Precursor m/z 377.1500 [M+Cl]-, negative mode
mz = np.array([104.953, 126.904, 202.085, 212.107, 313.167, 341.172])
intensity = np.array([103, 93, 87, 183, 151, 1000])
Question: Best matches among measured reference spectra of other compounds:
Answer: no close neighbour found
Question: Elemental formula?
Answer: C17H22N6O2
Question: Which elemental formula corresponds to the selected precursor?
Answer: C17H22ClN6O2-
Question: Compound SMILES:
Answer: c1cc(NC(=O)CC2CCCC2)ccc1-n1nnc(C(=O)N(C)C)n1
Question: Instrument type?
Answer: Orbitrap ID-X
Question: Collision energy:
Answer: stepped or merged NCE 15/20/60
